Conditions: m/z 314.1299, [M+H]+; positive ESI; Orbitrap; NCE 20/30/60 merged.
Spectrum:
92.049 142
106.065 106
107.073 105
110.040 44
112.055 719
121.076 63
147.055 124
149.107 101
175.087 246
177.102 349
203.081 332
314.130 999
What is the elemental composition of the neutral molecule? C17H16FN3O2. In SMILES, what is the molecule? CCN1C(=O)Cc2cc(NC(=O)Nc3ccc(F)cc3)ccc21.
